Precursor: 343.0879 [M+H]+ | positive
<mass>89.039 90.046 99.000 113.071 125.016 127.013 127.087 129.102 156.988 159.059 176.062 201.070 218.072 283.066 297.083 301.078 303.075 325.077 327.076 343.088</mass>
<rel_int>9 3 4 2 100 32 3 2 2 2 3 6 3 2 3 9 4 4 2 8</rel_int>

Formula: C15H19ClN2O3S
Smiles: CC(=O)N1CCN(C(=O)CS(=O)Cc2ccccc2Cl)CC1
Instrument: Bruker timsTOF Pro 2
Collision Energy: 20/40/60 eV combined
Ccs: 170.0
